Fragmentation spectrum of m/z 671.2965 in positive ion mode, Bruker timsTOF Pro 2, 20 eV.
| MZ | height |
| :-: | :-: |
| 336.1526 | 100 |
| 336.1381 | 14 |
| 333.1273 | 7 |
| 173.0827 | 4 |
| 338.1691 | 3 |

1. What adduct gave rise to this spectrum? [2M+H]+
2. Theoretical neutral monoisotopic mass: 335.1445
3. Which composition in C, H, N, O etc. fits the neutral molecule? C17H19F2N3O2
4. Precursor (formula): C34H39F4N6O4+
